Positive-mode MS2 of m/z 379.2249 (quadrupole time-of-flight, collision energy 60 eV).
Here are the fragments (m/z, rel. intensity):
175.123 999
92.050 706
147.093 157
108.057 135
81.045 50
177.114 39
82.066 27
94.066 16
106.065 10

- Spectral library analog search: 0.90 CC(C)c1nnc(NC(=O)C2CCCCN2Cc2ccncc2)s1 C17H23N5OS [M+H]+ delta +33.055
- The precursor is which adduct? [M+H]+
- Exact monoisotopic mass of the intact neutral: 378.2168
- Elemental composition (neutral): C21H26N6O
- Which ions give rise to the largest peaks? 175.123 C11H15N2+; 147.093 C9H11N2+; 92.050 C6H6N+
- SMILES: CC(C)c1nnc2ccc(NC(=O)C3CCCCN3Cc3ccncc3)cn12
